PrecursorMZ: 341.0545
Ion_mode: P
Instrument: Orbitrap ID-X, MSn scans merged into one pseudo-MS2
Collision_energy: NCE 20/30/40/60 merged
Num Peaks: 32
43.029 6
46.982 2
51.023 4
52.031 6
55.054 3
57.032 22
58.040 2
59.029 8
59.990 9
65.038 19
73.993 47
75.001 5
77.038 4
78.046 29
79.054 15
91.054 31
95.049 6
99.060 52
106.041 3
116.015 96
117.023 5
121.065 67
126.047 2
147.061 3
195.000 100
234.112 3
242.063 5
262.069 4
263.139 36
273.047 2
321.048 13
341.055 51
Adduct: [M+H]+
Neutral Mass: 340.0475
Formula: C10H14F2N4O3S2
Groups: amide; sulfonamide
Smiles: CS(=O)(=O)Nc1nnc(NC(=O)C2CCCC(F)(F)C2)s1
